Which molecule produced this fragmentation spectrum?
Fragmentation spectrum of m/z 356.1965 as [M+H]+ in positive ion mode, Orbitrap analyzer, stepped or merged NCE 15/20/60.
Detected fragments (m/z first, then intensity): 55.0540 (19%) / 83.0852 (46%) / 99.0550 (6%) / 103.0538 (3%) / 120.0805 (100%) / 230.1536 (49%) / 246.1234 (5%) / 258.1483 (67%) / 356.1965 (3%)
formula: C20H25N3O3
smiles: C1CCCCC1C(=O)NC(Cc1ccccc1)C(=O)Nc1cc(C)on1
